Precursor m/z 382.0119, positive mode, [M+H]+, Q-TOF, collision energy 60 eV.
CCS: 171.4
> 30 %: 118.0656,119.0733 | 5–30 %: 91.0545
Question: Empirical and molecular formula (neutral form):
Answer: C16H16BrNO3S
Question: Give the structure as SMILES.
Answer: c1cc(OCC)c(S(=O)(=O)N2CCc3ccccc32)cc1Br
